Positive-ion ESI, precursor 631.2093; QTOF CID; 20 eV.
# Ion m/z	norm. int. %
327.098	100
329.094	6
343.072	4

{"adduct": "[2M+Na]+", "formula": "C12H20N2O5S"}
